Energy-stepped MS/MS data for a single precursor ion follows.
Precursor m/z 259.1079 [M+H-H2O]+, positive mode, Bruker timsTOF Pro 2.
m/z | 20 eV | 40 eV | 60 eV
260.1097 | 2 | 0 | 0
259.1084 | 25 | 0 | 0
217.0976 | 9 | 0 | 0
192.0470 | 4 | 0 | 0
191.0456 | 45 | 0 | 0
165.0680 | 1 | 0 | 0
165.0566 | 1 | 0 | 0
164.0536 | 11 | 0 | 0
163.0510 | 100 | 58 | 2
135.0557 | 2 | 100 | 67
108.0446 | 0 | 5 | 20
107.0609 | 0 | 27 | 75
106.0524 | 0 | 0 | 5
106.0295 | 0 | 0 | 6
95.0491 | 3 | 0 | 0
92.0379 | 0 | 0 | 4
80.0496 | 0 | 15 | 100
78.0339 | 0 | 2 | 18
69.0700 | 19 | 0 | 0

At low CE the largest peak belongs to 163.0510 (C8H7N2O2+); by high CE, 80.0496 (C5H6N+) is largest.
Formula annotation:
C14H16N2O4
Proper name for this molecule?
3-hydroxy-3-methyl-N-(3-oxo-3,4-dihydro-2H-1,4-benzoxazin-7-yl)pent-4-enamide
Report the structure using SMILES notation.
C=CC(C)(O)CC(=O)Nc1ccc2c(c1)OCC(=O)N2
